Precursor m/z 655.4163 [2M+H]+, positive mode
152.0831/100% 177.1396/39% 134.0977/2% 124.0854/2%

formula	C18H25N5O
fragments	177.1396 C11H17N2+; 152.0831 C7H10N3O+
groups	aniline nitrogen, urea, benzene ring, piperazine, pyrazole
smiles	Cc1ccccc1N1CCN(C(=O)Nc2c(C)nn(C)c2C)CC1
instrument	Bruker timsTOF Pro 2
collision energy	60 eV
ccs	282.5
